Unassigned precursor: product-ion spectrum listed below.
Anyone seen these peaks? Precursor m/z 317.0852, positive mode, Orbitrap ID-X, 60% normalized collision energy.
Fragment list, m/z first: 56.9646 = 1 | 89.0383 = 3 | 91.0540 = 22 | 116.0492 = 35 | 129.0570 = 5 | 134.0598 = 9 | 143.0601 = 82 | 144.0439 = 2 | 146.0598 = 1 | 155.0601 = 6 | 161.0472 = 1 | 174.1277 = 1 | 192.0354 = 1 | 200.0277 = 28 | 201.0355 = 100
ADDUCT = [M+H]+
FORMULA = C18H12N4S
SMILES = N#Cc1ccccc1CSc1nnc2ccc3ccccc3n12
